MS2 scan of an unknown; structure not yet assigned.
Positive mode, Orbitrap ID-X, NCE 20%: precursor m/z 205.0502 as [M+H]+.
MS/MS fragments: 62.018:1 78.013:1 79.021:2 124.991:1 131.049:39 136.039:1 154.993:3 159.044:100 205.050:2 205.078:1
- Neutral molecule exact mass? 204.0423
- Best-matching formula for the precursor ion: C11H9O4+
- Formula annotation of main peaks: 159.044 C10H7O2+, 131.049 C9H7O+
- m/z 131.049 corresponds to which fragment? C9H7O+
- Which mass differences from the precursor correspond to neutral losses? CH2O2 (formic acid (or H2O + CO)) to 159.044
- What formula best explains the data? C11H8O4
- What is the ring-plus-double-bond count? 8
- Substructure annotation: carboxylic acid, benzene ring
- SMILES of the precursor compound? O=C(O)Cc1cc2ccccc2c(=O)o1
